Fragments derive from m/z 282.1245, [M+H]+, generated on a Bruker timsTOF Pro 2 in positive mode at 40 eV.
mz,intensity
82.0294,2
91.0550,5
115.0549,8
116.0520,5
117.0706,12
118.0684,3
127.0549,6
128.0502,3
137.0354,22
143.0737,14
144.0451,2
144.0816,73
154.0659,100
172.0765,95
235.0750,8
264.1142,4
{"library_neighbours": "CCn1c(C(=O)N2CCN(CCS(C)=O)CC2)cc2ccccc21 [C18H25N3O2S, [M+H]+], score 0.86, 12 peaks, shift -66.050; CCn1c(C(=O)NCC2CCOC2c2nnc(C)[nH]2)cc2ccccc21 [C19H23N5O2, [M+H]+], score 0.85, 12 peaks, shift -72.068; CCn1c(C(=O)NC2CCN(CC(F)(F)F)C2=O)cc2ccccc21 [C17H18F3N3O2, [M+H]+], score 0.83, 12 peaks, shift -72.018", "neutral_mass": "281.1164", "formula": "C16H15N3O2", "fragments": "172.0765 C11H10NO+; 154.0659 C11H8N+; 144.0816 C10H10N+", "groups": "amide; benzene ring; pyridine; indole", "smiles": "CCn1c(C(=O)Nc2cnccc2O)cc2ccccc21", "name": "1-ethyl-N-(4-hydroxypyridin-3-yl)-1H-indole-2-carboxamide"}
